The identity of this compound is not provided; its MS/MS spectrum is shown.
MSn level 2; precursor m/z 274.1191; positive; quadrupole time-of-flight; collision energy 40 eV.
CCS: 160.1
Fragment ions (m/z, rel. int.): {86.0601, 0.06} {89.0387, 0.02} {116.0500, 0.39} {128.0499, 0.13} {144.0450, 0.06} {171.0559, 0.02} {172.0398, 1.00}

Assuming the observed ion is [M+H]+, M is 274.1191 - 1.0073 = 273.1118 Da.
At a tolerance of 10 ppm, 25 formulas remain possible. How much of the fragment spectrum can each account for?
C14H15N3O3 +1.8 ppm, 100%
C8H16N7O2P +5.5 ppm, 100%
C12H12FN7 -7.3 ppm, 32%
Candidate C14H15N3O3 preferred (+1.8 ppm, RDBE 9); candidates such as C8H16N7O2P achieve the same coverage only with more heteroatom kinds.
Consistent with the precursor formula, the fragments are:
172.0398 C10H6NO2+, loss of C4H10N2O
144.0450 C9H6NO+, loss of C5H10N2O2
128.0499 C9H6N+, loss of C5H10N2O3
116.0500 C8H6N+, loss of C6H10N2O3
86.0601 C4H8NO+, loss of C10H8N2O2
Best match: NC(=O)CCCNC(=O)c1cc2ccccc2[nH]c1=O [C14H15N3O3]
